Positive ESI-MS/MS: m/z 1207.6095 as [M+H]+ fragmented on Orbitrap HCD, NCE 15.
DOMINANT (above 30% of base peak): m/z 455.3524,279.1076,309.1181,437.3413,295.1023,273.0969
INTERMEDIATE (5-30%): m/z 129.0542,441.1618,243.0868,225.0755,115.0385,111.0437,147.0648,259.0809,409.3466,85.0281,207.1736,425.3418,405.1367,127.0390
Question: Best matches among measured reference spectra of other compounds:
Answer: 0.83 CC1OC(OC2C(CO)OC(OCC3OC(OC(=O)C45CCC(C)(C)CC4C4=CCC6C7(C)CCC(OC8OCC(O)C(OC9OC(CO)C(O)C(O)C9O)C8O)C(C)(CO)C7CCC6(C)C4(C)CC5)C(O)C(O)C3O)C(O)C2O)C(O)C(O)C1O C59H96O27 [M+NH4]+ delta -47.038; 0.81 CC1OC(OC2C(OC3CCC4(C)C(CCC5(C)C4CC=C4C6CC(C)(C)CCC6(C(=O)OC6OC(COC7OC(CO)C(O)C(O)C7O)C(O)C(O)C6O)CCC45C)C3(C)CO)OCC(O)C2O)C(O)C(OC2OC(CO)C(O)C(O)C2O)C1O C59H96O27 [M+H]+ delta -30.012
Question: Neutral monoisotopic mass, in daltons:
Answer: 1206.6033
Question: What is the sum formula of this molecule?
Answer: C58H94O26
Question: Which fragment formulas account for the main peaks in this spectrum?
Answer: 441.1618 C17H29O13+, 309.1181 C12H21O9+, 295.1023 C11H19O9+, 279.1076 C11H19O8+, 147.0648 C6H11O4+, 129.0542 C6H9O3+, 115.0385 C5H7O3+, 111.0437 C6H7O2+
Question: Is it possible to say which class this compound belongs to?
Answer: Prenol lipids
Question: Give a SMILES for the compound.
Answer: CC1OC(OC2C(OC3CCC4(C)C(CCC5(C)C4CC=C4C6CC(C)(C)CCC6(C(=O)OC6OC(CO)C(OC7OC(CO)C(O)C(O)C7O)C(O)C6O)CCC45C)C3(C)CO)OCC(O)C2OC2OCC(O)C(O)C2O)C(O)C(O)C1O
Question: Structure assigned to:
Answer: Fulvotomentoside A
